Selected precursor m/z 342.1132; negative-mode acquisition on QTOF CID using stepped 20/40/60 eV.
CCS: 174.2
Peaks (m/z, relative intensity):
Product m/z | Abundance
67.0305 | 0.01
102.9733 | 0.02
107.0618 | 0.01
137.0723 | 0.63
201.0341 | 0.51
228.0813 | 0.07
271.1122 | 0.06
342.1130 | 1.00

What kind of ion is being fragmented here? [M-H]-. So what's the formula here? C14H21N3O5S. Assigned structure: CC1(C)CCN(S(=O)(=O)c2cnn(C3CCOC3)c2)C1C(=O)O.
